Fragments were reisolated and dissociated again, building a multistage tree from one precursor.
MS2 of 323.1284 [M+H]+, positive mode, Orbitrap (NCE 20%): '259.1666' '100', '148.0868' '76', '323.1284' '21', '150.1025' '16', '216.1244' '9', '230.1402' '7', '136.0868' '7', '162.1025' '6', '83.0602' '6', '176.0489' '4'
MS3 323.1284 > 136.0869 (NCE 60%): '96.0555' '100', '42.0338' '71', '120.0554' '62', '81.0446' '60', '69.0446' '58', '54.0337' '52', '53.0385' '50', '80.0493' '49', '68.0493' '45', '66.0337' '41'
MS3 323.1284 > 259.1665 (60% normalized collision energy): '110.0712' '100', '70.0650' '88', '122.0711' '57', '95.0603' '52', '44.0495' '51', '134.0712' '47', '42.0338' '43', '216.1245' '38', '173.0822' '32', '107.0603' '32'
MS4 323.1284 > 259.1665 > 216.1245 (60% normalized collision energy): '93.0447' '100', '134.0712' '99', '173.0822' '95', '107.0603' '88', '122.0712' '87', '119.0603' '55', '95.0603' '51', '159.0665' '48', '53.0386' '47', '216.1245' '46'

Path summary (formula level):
C13H19N6O2S+ -(C6H9N3O2S)-> C7H10N3+
FORMULA: C13H18N6O2S
SMILES: Cc1ccc(N2CC(N(C)S(=O)(=O)c3nccn3C)C2)nn1
